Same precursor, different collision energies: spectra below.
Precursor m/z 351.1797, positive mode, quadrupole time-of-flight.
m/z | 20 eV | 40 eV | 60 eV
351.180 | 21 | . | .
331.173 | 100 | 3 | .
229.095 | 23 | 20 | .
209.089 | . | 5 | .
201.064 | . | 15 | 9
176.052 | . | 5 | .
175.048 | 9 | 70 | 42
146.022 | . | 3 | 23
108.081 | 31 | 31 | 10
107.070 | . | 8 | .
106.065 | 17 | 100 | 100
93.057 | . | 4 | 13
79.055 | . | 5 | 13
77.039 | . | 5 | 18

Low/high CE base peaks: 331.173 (C18H21F2N4+) / 106.065 (C7H8N+).
- What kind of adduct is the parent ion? [M+H]+
- Write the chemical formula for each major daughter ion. 331.173 C18H21F2N4+, 229.095 C11H12F3N2+, 201.064 C9H8F3N2+, 175.048 C7H6F3N2+, 146.022 C6H3F3N+, 108.081 C7H10N+, 106.065 C7H8N+, 79.055 C6H7+
- What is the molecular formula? C18H21F3N4
- Identify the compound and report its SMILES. Cc1ncccc1CNC1CCN(c2ccc(C(F)(F)F)cn2)CC1
